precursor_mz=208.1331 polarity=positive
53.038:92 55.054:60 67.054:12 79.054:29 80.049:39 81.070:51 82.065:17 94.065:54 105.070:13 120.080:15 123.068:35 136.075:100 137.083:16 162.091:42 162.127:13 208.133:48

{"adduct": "[M+H]+", "candidate_formulas": "C12H17NO2 (-0.5 ppm), C7H18ClN5 (+3.6 ppm), C5H17N7S (-3.8 ppm)", "formula": "C12H17NO2", "fragments": "136.075 C8H10NO+, 94.065 C6H8N+, 81.070 C6H9+, 55.054 C4H7+, 53.038 C4H5+", "rdbe": "5", "class": "Hydropyridines", "smiles": "Cc1cc(C2CCCCC2)n(O)c(=O)c1", "name": "Ciclopirox", "instrument": "Orbitrap ID-X", "collision_energy": "NCE 45%"}
